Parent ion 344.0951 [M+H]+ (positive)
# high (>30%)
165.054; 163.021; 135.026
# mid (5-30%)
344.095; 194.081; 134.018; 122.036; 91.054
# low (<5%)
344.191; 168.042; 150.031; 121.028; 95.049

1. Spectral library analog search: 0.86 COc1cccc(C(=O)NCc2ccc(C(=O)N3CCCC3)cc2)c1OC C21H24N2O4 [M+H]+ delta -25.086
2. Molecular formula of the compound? C18H17NO4S
3. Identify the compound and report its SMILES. COc1cccc(C(=O)NCc2cc(-c3ccoc3)cs2)c1OC
4. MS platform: Orbitrap ID-X
5. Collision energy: merged NCE 15/20/60
